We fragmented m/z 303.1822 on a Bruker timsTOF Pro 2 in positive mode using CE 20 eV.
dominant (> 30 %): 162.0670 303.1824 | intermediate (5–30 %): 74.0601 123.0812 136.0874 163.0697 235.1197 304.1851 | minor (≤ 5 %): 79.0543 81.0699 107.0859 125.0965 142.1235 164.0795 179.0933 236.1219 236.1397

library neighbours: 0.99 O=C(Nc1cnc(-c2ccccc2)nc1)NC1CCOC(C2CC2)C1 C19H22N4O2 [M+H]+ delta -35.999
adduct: [M+H]+
formula: C16H22N4O2
fragments: 235.1197 C11H15N4O2+; 179.0933 C8H11N4O+; 162.0670 C8H8N3O+; 136.0874 C7H10N3+; 125.0965 C8H13O+; 123.0812 C8H11O+; 107.0859 C8H11+; 74.0601 C3H8NO+
name: 3-(2-cyclopropyloxan-4-yl)-1-(2-cyclopropylpyrimidin-5-yl)urea
smiles: O=C(Nc1cnc(C2CC2)nc1)NC1CCOC(C2CC2)C1
